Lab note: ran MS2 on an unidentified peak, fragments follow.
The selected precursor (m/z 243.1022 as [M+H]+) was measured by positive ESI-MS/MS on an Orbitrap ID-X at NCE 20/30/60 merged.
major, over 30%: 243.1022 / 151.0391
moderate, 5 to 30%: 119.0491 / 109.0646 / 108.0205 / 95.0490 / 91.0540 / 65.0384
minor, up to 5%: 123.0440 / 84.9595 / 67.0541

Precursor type [M+H]+; M(neutral) = 243.1022 - 1.0073 = 242.0949 Da.
Of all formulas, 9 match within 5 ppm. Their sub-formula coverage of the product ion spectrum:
C8H14N6OS -0.2 ppm, 95%
C12H15FO4 -2.1 ppm, 99%
C6H16FN4O3P +2.1 ppm, 83%
C15H14O3 +2.6 ppm, 99%
Candidate C15H14O3 preferred (+2.6 ppm, RDBE 9); candidates such as C12H15FO4 achieve the same coverage only with more heteroatom kinds.
Formulas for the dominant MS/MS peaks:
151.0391 C8H7O3+, loss of C7H8
119.0491 C8H7O+, loss of C7H8O2
109.0646 C7H9O+, loss of C8H6O2
108.0205 C6H4O2+, loss of C9H11O
95.0490 C6H7O+, loss of C9H8O2
91.0540 C7H7+, loss of C8H8O3
67.0541 C5H7+, loss of C10H8O3
65.0384 C5H5+, loss of C10H10O3
The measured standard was Mexenone (C15H14O3), SMILES c1cc(C)ccc1C(=O)c1ccc(OC)cc1O.
